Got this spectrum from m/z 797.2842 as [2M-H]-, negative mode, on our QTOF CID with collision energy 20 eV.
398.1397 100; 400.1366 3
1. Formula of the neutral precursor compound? C20H22ClN5O2
